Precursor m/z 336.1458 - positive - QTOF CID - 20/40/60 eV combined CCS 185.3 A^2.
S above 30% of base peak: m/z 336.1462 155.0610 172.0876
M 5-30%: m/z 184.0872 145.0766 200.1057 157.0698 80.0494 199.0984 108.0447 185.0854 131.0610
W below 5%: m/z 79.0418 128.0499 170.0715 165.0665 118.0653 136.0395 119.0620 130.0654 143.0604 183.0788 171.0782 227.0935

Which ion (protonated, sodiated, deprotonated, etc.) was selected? [M+H]+. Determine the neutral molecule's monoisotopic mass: 335.1382. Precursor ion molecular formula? C18H18N5O2+. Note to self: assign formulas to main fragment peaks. 184.0872 C11H10N3+, 172.0876 C10H10N3+, 155.0610 C10H7N2+. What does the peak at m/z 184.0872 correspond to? C11H10N3+. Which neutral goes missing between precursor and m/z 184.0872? C7H8N2O2. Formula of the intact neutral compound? C18H17N5O2. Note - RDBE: 13. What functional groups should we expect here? amide, pyridine, imidazole. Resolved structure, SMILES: O=C(c1cnc(C2CC2)o1)N1CCc2nc[nH]c2C1c1cccnc1.
